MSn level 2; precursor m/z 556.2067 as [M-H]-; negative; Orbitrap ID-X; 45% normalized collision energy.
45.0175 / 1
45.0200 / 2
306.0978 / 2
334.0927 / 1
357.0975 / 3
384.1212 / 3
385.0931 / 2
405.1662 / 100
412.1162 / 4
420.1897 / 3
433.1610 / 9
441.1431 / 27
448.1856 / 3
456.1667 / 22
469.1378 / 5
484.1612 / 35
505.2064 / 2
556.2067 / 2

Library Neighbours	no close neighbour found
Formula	C26H32ClN7O5
Fragments	469.1378 C22H22ClN6O4-, 441.1431 C21H22ClN6O3-, 433.1610 C22H21N6O4-
Rdbe	14
Smiles	CNC(=O)COc1cc2cc(Nc3nc(N4CCC(C(=O)N(C)C)CC4)ncc3Cl)cc(OC)c2n(C)c1=O
